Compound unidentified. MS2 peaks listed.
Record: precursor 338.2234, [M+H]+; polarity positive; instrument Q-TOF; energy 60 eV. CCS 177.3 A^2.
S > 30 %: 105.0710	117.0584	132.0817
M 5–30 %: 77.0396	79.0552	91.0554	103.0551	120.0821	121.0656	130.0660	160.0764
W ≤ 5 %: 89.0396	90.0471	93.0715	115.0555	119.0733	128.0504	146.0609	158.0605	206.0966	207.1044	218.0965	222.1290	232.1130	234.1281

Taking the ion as [M+H]+, the neutral mass is 338.2234 - 1.0073 = 337.2161 Da.
Taking C21H27N3O from the 17 candidates at 10 ppm (+2.1 ppm error, RDBE 10).
The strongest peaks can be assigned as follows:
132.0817 C9H10N+, loss of C12H18N2O
130.0660 C9H8N+, loss of C12H20N2O
120.0821 C8H10N+, loss of C13H18N2O
117.0584 C8H7N+, loss of C13H21N2O
105.0710 C8H9+, loss of C13H19N3O
103.0551 C8H7+, loss of C13H21N3O
77.0396 C6H5+, loss of C15H23N3O; phenyl
Result: N-[(3-{[ethyl(methyl)amino]methyl}phenyl)methyl]-5,6,7,8-tetrahydroquinoline-8-carboxamide | C21H27N3O | CCN(C)Cc1cccc(CNC(=O)C2CCCc3cccnc32)c1
